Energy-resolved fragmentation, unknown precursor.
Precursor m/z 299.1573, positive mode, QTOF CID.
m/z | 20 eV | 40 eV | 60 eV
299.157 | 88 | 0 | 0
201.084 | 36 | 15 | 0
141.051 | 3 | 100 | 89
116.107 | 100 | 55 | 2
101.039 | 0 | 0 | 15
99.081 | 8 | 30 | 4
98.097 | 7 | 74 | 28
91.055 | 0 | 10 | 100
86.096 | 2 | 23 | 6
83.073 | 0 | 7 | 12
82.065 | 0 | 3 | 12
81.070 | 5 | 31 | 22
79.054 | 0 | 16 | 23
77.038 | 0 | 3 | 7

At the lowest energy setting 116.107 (C6H14NO+) is the base peak; at the highest, 91.055 (C7H7+) is.
1. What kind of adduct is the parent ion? [M+H]+
2. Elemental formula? C15H20F2N2O2
3. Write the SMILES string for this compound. CC1(C)OCCC1NC(=O)NCc1ccc(C(F)F)cc1
